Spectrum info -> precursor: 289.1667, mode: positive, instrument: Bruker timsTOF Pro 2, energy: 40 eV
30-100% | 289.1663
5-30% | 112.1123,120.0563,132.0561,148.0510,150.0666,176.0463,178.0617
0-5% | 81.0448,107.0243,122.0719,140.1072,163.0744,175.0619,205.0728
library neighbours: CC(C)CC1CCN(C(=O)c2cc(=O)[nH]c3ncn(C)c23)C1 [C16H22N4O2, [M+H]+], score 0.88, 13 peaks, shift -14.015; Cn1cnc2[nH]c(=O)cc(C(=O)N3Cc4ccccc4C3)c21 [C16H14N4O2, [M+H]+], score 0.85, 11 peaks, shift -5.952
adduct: [M+H]+
candidate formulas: C15H20N4O2 (+2.8 ppm), C13H25N2O3P (-3.0 ppm), C14H25ClN2O2 (-3.6 ppm), C15H28OS2 (+4.4 ppm), C10H20F4N4O (+7.3 ppm); 16 CHNOPSFCl formulas within 10 ppm
formula: C15H20N4O2
smiles: O=C(c1cc(=O)[nH]c2ncn(C)c12)N1CCCCCCC1
